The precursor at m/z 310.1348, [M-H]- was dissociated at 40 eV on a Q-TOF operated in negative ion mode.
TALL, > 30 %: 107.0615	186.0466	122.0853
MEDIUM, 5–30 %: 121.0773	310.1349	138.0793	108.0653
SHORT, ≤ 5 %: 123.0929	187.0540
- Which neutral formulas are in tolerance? C13H21N5O2S (+1.5 ppm), C12H23ClFN3O3 (+2.8 ppm), C8H16F3N9O (-2.9 ppm), C12H25NO6S (+5.8 ppm), C16H23FNO2P (-9.5 ppm); 28 CHNOPSFCl formulas within 10 ppm
- Molecular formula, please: C13H21N5O2S
- Top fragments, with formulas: 187.0540 C7H11N2O2S-; 123.0929 C7H11N2-; 122.0853 C7H10N2-; 121.0773 C7H9N2-; 107.0615 C6H7N2-
- Structure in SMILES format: CN(Cc1cnn(C)c1)S(=O)(=O)c1cn[nH]c1C(C)(C)C
- Which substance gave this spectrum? 5-tert-butyl-N-methyl-N-[(1-methyl-1H-pyrazol-4-yl)methyl]-1H-pyrazole-4-sulfonamide
